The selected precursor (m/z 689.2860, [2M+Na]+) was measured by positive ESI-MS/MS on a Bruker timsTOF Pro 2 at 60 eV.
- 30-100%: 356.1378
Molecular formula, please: C20H19N3O2
Exercise: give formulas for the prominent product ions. 356.1378 C20H19N3NaO2+
From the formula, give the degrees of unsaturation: 13
